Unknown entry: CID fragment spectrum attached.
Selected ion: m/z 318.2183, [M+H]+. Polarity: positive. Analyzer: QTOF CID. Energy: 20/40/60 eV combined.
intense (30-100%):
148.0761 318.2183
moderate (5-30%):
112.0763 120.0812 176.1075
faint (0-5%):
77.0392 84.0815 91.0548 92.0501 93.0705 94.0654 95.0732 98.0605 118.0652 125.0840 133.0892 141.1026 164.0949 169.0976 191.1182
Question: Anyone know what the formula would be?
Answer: C18H27N3O2
Question: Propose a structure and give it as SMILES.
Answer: CCN(CC)c1ccc(C(=O)N2CCN3CCOCC3C2)cc1
